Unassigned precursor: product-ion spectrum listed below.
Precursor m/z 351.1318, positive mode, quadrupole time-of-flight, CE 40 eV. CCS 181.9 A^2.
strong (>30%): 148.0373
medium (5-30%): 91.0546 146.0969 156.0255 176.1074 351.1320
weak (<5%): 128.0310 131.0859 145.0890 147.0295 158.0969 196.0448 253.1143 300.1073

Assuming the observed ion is [M+H]+, M is 351.1318 - 1.0073 = 350.1245 Da.
87 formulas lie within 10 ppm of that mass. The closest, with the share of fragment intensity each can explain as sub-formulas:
C18H17F3N2O2 +0.9 ppm, 100%
C16H14N8O2 +1.6 ppm, 100%
C13H15FN8O3 -1.7 ppm, 100%
C15H18F4N2O3 -2.4 ppm, 100%
C16H22N4OS2 +2.9 ppm, 100%
Equally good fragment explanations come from C18H17F3N2O2 and C16H14N8O2. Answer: C18H17F3N2O2, with +0.9 ppm error and RDBE 10.
Sub-formulas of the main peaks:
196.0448 C9H6F2N2O+, loss of C9H12FO
176.1074 C11H14NO+, loss of C7H4F3NO
156.0255 C7H4F2NO+, loss of C11H14FNO
148.0373 C6H5F3N+, loss of C12H13NO2
146.0969 C10H12N+, loss of C8H6F3NO2
128.0310 C6H4F2N+, loss of C12H14FNO2
91.0546 C7H7+, loss of C11H11F3N2O2
Best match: O=C(c1ccncc1C(F)(F)F)N1CCC(CO)(c2ccccc2)C1 [C18H17F3N2O2]
